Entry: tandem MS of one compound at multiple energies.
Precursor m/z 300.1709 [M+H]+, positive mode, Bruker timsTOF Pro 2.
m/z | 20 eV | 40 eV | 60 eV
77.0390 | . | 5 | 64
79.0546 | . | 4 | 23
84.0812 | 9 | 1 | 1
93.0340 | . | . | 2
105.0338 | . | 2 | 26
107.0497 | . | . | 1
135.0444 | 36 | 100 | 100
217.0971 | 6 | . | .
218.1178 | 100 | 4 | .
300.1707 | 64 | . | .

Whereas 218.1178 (C13H16NO2+) is the most intense fragment under gentle conditions, 135.0444 (C8H7O2+) prevails under harsh ones.
Question: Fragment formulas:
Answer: 218.1178 C13H16NO2+; 135.0444 C8H7O2+; 105.0338 C7H5O+; 79.0546 C6H7+; 77.0390 C6H5+
Question: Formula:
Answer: C17H21N3O2
Question: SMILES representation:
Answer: Cc1cnn(C2CCCN(Cc3cccc4c3OCO4)C2)c1
